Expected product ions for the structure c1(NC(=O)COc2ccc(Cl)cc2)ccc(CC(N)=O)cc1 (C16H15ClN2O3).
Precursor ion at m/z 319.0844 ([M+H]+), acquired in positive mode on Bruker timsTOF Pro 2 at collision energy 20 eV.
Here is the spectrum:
HIGH (30-100%): [274.064,302.059]
MID (5-30%): [106.066,119.074,141.011,146.061,163.087,175.064]
LOW (0-5%): [118.066,148.076]
